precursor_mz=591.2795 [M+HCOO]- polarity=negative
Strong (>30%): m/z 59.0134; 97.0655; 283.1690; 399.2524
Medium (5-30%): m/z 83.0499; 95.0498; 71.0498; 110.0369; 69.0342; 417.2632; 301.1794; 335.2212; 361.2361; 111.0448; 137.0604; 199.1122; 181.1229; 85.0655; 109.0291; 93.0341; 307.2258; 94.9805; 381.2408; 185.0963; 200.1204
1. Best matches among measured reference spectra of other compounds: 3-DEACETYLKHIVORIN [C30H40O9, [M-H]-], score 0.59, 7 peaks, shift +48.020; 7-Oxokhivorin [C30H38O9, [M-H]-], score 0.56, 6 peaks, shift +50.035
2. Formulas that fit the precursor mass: C16H36F6N10O4 (-2.2 ppm), C30H42O9 (-2.9 ppm), C25H39N8O4P (-3.5 ppm), C27H36F6N4O (+3.6 ppm), C25H33F3N10O (+4.0 ppm); 143 CHNOPSFCl formulas within 5 ppm
3. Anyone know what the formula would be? C30H42O9
4. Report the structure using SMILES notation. CC(=O)OC1CC(OC(C)=O)C2(C)C(CC(O)C3(C)C2CCC2(C)C(C4=CC(=O)OC4O)CC4OC423)C1(C)C
5. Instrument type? Orbitrap ID-X
6. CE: NCE 60%
